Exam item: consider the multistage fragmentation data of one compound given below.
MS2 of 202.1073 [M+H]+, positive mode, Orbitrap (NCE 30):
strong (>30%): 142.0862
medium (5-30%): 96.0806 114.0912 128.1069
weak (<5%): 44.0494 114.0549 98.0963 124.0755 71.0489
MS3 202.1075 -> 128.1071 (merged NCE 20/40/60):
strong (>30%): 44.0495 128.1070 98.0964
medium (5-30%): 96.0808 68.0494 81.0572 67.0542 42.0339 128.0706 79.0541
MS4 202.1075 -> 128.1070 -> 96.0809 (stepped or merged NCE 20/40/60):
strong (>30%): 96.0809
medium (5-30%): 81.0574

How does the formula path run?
C9H16NO4+ -(C2H2O3)-> C7H14NO+ -(CH4O)-> C6H10N+
- Neutral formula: C9H15NO4
- What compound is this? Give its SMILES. C1CCCC(OC)C(=O)N1CC(=O)O
